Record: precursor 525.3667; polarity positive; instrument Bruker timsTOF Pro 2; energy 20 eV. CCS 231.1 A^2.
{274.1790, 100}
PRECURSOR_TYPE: [2M+Na]+. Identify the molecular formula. C15H25NO2.
